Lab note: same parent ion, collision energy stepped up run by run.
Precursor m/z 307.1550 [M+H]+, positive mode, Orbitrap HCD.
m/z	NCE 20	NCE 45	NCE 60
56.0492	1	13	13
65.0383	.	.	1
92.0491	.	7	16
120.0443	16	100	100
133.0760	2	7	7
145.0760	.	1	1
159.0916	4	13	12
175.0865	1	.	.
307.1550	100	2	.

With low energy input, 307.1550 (C18H19N4O+) is the prominent product ion; with high energy input, 120.0443 (C7H6NO+) is.
1. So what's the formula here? C18H18N4O
2. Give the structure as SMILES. Cc1nc2ccccc2n1C1CN(C(=O)Cc2cccnc2)C1
